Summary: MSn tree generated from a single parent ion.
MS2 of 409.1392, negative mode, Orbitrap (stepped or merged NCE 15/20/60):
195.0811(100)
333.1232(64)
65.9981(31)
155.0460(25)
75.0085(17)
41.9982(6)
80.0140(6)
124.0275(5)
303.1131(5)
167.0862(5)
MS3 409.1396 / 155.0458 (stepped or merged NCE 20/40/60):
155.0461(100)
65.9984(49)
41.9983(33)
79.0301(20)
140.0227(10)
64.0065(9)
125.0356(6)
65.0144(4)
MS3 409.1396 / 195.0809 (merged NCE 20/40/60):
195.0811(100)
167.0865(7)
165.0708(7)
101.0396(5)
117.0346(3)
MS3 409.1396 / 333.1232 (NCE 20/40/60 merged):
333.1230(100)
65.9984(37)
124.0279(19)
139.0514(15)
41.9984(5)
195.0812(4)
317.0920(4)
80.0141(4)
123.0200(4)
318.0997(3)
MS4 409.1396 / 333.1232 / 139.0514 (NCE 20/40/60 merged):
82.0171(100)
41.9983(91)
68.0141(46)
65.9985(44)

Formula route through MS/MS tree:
C22H21N2O6-, minus C16H14O3 gives C6H7N2O3-
C22H21N2O6-, minus C8H10N2O5 gives C14H11O-
C22H21N2O6-, minus C2H4O3 gives C20H17N2O3-, minus C14H10O gives C6H7N2O2-
1. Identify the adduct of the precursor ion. [M-H]-
2. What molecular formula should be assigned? C22H22N2O6
3. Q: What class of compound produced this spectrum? Diphenylmethanes
4. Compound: Darusentan
5. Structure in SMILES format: COc1cc(OC)nc(OC(C(=O)O)C(OC)(c2ccccc2)c2ccccc2)n1
